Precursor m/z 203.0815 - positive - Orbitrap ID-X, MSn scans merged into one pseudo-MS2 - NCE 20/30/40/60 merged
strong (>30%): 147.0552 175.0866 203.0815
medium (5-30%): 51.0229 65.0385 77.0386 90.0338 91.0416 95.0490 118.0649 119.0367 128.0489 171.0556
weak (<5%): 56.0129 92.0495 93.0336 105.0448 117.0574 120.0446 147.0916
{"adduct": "[M+H-H2O]+", "neutral_mass": "220.0848", "formula": "C11H12N2O3", "groups": "carboxylic acid; urea; benzene ring", "smiles": "O=C(O)c1cccc(N2CCCNC2=O)c1"}
